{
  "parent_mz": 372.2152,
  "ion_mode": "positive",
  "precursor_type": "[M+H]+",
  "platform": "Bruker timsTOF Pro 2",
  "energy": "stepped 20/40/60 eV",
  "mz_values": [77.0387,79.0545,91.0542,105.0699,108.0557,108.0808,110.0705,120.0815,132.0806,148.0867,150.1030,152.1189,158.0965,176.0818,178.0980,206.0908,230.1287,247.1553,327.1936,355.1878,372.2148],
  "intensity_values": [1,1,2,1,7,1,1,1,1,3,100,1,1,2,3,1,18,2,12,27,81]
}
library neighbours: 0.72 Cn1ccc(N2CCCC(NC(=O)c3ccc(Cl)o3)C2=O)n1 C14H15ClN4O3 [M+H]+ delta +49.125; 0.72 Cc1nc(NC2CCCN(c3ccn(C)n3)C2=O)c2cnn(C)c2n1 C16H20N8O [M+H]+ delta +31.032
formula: C18H25N7O2
smiles: O=C1C(N2CCCC(c3cc(C(N)=O)[nH]n3)C2)CCCN1c1cnn(C)c1
name: 3-[1'-(1-methyl-1H-pyrazol-4-yl)-2'-oxo-[1,3'-bipiperidin]-3-yl]-1H-pyrazole-5-carboxamide
